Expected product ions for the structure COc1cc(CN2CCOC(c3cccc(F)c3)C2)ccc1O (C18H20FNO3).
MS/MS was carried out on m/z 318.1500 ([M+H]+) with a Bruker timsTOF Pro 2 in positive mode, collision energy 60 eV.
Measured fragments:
Tall (> 30 %):
137.060	122.037	94.042
Short (≤ 5 %):
109.045	91.055	77.040
CCS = 179.2
